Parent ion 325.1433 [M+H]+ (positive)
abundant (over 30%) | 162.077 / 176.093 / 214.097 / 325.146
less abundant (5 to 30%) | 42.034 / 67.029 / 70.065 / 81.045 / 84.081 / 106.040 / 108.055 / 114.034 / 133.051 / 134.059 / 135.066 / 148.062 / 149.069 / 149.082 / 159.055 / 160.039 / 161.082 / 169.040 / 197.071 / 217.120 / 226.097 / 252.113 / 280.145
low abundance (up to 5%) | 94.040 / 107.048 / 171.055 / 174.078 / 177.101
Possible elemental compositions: C11H22FN4O4P (-0.8 ppm), C13H20N6O2S (-2.5 ppm), C15H20F4O3 (+3.6 ppm), C13H17FN6O3 (+4.3 ppm); 26 CHNOPSFCl formulas within 5 ppm
Write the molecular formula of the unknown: C13H20N6O2S
rdbe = 7
Does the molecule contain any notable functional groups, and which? sulfonamide; piperidine; imidazole; pyrimidine
Structure, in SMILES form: CN(C1CCN(c2ncnc3ncn(C)c23)CC1)S(C)(=O)=O
Instrument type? Orbitrap ID-X, MSn scans merged into one pseudo-MS2
CE: NCE 20/40/60 merged
